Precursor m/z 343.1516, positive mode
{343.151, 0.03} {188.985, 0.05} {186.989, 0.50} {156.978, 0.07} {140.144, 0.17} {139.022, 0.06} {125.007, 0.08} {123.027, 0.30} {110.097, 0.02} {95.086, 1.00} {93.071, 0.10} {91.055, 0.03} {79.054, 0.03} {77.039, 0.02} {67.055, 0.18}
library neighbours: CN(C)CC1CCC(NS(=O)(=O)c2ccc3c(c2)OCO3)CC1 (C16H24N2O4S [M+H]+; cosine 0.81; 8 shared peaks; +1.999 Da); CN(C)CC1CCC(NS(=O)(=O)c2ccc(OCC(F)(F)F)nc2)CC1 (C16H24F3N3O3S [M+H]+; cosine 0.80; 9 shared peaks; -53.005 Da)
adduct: [M+H]+
formula: C16H26N2O2S2
diagnostic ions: 77.039 = phenyl
rdbe: 5
smiles: c1(SC)ccccc1S(=O)(=O)NC1CCC(CN(C)C)CC1
name: N-{4-[(dimethylamino)methyl]cyclohexyl}-2-(methylsulfanyl)benzene-1-sulfonamide
instrument: Bruker timsTOF Pro 2
collision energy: 40 eV
ccs: 186.1
